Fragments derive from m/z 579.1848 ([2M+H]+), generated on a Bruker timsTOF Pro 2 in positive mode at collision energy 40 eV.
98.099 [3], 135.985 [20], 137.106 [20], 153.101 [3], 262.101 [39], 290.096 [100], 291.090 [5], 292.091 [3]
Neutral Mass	289.0885
Formula	C14H15N3O2S
Precursor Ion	C28H31N6O4S2+
Fragments	290.096 C14H16N3O2S+; 262.101 C13H16N3OS+; 153.101 C8H13N2O+; 137.106 C8H13N2+; 135.985 C6H2NOS+
Groups	amide, lactam, nitrile, piperazine, thiophene
Smiles	N#Cc1csc(C(=O)N2CC(=O)NC3CCCCC32)c1
Name	5-(3-oxo-decahydroquinoxaline-1-carbonyl)thiophene-3-carbonitrile
